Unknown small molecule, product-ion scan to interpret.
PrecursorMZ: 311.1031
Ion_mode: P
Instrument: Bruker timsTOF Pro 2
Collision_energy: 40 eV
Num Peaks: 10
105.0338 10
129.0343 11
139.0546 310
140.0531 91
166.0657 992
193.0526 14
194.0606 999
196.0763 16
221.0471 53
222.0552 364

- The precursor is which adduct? [M+H]+
- Write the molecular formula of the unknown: C17H14N2O4
- Suggested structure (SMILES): COC(=O)CNC(=O)c1ccc2noc(-c3ccccc3)c2c1
- Name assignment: methyl 2-[(3-phenyl-2,1-benzoxazol-5-yl)formamido]acetate
